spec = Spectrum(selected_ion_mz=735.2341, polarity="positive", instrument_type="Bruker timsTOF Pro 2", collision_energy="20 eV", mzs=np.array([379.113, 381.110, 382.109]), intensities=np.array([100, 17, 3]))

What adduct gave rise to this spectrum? [2M+Na]+
Monoisotopic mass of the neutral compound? 356.1228
Molecular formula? C16H24N2O3S2
Proposed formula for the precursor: C32H48N4NaO6S4+
